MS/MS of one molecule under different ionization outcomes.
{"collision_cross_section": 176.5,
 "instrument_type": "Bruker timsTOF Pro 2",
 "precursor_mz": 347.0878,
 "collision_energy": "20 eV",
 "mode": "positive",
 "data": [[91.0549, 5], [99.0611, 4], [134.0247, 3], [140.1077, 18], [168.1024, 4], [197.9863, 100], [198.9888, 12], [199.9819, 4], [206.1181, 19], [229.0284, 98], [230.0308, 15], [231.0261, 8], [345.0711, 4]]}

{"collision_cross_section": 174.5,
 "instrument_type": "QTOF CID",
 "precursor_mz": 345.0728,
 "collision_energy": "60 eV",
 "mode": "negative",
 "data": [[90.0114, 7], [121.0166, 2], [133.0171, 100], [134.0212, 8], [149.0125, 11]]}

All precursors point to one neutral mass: 346.0805 from 347.0878 as [M+H]+, 346.0801 from 345.0728 as [M-H]-.
{"formula": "C14H16F2N2O4S", "fragments": "from the [M+H]+ precursor, 229.0284 C8H9N2O4S+; 197.9863 C7H4NO4S+; 99.0611 C6H8F+", "smiles": "CN(C1CCC(F)(F)CC1)S(=O)(=O)c1ccc2[nH]c(=O)oc2c1", "name": "N-(4,4-difluorocyclohexyl)-N-methyl-2-oxo-2,3-dihydro-1,3-benzoxazole-6-sulfonamide"}
